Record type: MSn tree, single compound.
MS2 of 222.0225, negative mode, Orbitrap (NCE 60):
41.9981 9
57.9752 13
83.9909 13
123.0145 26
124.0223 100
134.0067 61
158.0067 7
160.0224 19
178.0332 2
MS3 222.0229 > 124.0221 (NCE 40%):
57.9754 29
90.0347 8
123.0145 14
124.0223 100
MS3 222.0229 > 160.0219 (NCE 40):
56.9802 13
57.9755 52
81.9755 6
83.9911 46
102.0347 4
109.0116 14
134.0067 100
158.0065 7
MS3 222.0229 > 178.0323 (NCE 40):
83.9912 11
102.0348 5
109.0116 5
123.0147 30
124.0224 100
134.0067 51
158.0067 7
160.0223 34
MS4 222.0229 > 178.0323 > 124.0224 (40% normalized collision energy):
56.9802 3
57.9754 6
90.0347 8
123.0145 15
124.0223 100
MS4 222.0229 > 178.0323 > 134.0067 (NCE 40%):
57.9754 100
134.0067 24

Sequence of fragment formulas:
C10H8NO3S- -(C4H2O3)-> C6H6NS-
C10H8NO3S- -(CH2O3)-> C9H6NS-
C10H8NO3S- -(CO2)-> C9H8NOS- -(C3H2O)-> C6H6NS-
C10H8NO3S- -(CO2)-> C9H8NOS- -(C2H4O)-> C7H4NS-
PRECURSOR_TYPE:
[M-H]-
What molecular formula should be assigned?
C10H9NO3S
Proposed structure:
C(=O)(O)CC1Sc2ccccc2NC1=O
